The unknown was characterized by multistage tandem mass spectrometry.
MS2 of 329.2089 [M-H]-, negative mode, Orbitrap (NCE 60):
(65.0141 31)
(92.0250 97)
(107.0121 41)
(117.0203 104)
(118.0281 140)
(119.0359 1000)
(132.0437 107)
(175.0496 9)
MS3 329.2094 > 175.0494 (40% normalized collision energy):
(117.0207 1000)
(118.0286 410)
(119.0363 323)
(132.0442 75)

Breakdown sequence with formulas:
C17H25N6O- -(C10H20N)-> C7H5N5O-
Question: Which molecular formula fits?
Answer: C17H26N6O
Question: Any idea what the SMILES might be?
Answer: CC1CC(C)CN(C(C)(C)CNC(=O)c2ncnc3nc[nH]c23)C1
